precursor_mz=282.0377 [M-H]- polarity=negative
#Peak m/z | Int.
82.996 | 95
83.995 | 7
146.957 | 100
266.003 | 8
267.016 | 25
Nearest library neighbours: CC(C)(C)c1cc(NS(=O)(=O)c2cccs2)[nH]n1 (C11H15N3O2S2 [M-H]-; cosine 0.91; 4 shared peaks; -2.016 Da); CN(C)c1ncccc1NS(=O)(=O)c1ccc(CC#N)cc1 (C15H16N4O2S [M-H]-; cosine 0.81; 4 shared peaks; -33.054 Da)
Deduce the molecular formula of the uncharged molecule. C11H13N3O2S2
Peak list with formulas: 267.016 C10H9N3O2S2-, 146.957 C4H3O2S2-, 82.996 C4H3S-
What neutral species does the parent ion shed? CH3 (a methyl radical) to 267.016
Translate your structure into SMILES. CN(C)c1ccc(NS(=O)(=O)c2cccs2)cn1
Best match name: N-[6-(dimethylamino)pyridin-3-yl]thiophene-2-sulfonamide
Instrument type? Bruker timsTOF Pro 2
Which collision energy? 40 eV
Collision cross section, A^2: 163.4
